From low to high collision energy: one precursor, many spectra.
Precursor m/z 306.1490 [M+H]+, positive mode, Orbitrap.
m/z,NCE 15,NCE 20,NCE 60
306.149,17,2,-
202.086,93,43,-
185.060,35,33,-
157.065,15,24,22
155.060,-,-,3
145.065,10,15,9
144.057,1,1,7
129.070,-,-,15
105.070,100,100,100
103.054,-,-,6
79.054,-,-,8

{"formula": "C20H19NO2", "name": "2-(1-naphthyloxy)-N-(1-phenylethyl)acetamide", "smiles": "CC(NC(=O)COc1cccc2ccccc12)c1ccccc1"}
